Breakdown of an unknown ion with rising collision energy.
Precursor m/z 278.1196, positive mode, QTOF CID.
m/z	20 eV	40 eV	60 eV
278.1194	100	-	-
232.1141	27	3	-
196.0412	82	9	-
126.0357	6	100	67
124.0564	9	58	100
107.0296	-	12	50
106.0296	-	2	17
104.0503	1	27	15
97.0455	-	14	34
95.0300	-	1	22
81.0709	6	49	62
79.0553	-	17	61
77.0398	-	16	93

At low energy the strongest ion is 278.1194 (C15H17FNO3+), but at high energy 124.0564 (C7H7FN+) outgrows it.
In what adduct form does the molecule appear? [M+H]+
Which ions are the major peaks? 232.1141 C14H15FNO+; 196.0412 C9H7FNO3+; 124.0564 C7H7FN+; 107.0296 C7H4F+; 97.0455 C6H6F+; 95.0300 C6H4F+; 81.0709 C6H9+
Predicted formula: C15H16FNO3
Top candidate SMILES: C1C=CCCC1C(=O)Nc1ccc(CC(=O)O)c(F)c1
